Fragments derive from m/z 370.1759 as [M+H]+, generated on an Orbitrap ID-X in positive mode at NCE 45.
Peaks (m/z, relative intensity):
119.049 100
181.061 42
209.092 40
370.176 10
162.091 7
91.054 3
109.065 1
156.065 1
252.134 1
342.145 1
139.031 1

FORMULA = C20H23N3O4
SMILES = CCOc1cn2c(cc1=O)C(=O)N(CCNC(=O)c1ccccc1C)CC2
